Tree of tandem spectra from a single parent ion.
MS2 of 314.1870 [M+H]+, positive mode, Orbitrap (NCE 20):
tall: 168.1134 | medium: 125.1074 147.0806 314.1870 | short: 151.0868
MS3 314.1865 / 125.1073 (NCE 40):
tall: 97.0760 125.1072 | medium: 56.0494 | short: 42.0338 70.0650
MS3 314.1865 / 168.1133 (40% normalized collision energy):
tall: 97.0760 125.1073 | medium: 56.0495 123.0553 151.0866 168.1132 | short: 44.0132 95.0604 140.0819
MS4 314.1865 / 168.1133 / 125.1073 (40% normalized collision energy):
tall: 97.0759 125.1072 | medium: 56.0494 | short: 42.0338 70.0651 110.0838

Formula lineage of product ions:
C18H24N3O2+, minus C11H11NO2 gives C7H13N2+
C18H24N3O2+, minus C10H10O gives C8H14N3O+, minus CHNO gives C7H13N2+
formula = C18H23N3O2
smiles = CCn1nc(C)c(C(=O)NC2COc3c2ccc(C)c3C)c1C
